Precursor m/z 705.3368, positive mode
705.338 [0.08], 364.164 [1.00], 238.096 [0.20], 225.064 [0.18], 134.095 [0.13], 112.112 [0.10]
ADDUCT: [2M+Na]+
NEUTRAL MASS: 341.1739
FORMULA: C19H23N3O3
SMILES: Cc1nn(-c2ccccc2)cc1C(=O)N(C)C1(C(=O)O)CCCCC1
INSTRUMENT: Bruker timsTOF Pro 2
COLLISION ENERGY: 20/40/60 eV combined
CCS: 268.4
